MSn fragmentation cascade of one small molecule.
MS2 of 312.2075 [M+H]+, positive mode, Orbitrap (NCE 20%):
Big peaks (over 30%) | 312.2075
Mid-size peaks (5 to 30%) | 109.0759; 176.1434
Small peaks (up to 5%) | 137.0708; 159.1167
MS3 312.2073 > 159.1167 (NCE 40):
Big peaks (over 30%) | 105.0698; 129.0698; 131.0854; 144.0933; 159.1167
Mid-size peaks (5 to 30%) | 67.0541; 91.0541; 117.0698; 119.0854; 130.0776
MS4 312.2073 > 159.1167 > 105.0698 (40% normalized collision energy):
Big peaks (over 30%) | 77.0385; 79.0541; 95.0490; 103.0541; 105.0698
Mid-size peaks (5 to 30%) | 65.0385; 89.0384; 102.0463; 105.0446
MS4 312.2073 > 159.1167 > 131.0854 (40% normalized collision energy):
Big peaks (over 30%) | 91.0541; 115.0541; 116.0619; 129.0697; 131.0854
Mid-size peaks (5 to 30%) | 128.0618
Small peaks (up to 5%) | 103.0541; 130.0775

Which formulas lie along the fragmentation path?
C19H26N3O+ -(C7H11N3O)-> C12H15+ -(C4H6)-> C8H9+
C19H26N3O+ -(C7H11N3O)-> C12H15+ -(C2H4)-> C10H11+
Q: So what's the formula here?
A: C19H25N3O
Q: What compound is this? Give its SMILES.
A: Cc1ccccc1CC1CCCN1C(=O)Cc1c(C)n[nH]c1C
